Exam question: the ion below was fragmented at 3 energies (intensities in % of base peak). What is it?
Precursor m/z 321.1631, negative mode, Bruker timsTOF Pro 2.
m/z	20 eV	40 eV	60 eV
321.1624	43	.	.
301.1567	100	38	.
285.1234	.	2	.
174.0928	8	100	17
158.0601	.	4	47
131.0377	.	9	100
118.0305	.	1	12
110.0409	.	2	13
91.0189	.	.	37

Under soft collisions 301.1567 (C17H21N2O3-) leads; under hard collisions 131.0377 (C8H5NO-) leads.
{"adduct": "[M-H]-", "fragments": "301.1567 C17H21N2O3-; 174.0928 C11H12NO-; 158.0601 C10H8NO-; 131.0377 C8H5NO-; 110.0409 C6H5FN-", "formula": "C17H23FN2O3", "smiles": "CC(C)CC(=O)Nc1ccc(C(=O)NC2CCCOC2)cc1F", "name": "3-fluoro-4-(3-methylbutanamido)-N-(oxan-3-yl)benzamide"}
